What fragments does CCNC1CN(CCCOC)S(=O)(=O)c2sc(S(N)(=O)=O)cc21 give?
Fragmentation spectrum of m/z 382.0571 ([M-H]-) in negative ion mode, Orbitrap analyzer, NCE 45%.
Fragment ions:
dominant (>30%): [77.965]
intermediate (5-30%): [217.010]
minor (<5%): [80.980; 159.952; 303.083; 154.032; 194.063; 136.022]
